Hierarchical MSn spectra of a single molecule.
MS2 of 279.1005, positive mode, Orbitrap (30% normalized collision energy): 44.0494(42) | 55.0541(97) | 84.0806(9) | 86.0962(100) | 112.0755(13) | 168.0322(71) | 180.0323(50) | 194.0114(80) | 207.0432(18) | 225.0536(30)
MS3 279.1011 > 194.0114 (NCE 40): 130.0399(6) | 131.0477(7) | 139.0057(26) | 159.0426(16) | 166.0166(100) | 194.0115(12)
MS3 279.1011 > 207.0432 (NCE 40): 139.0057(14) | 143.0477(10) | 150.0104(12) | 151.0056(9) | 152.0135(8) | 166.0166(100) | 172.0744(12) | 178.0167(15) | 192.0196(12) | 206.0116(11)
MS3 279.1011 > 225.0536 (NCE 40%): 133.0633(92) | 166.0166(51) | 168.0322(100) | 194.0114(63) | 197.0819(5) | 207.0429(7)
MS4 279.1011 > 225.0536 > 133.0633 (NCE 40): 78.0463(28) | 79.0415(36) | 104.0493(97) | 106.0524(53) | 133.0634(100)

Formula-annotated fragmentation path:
C13H16ClN4O+ -(C5H11N)-> C8H5ClN3O+
C13H16ClN4O+ -(C4H8O)-> C9H8ClN4+
C13H16ClN4O+ -(C4H6)-> C9H10ClN4O+ -(C2H3ClNO)-> C7H7N3+
{"adduct": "[M+H]+", "formula": "C13H15ClN4O", "smiles": "CN(CC1CC1)C(=O)Nc1ccc(Cl)c2cn[nH]c12"}
